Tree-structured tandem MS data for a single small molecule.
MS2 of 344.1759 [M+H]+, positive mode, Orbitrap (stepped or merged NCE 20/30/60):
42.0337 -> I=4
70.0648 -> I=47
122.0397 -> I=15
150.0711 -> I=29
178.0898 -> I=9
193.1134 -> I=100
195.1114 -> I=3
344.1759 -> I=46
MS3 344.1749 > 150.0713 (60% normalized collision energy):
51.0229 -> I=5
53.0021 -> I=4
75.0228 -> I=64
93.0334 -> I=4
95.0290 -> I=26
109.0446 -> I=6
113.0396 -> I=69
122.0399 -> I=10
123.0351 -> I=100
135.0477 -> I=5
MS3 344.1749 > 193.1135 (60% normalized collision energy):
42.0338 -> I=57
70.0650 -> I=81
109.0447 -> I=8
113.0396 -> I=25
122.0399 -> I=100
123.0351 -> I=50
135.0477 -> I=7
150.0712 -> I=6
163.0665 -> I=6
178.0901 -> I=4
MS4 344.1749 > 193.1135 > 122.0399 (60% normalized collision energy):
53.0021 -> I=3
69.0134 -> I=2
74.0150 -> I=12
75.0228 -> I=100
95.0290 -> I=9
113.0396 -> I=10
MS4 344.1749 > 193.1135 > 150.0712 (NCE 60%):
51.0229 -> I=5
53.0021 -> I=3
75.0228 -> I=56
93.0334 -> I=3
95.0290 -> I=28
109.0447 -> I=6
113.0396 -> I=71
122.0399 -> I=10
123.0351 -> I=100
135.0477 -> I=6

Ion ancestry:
C19H23FN3O2+ -(C10H14N2O2)-> C9H9FN+
C19H23FN3O2+ -(C8H9NO2)-> C11H14FN2+ -(C4H9N)-> C7H5FN+
C19H23FN3O2+ -(C8H9NO2)-> C11H14FN2+ -(C2H5N)-> C9H9FN+
- Empirical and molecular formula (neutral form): C19H22FN3O2
- Structural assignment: c1cc(F)ccc1N1CCN(CC(=O)Nc2cc(C)ccc2O)CC1
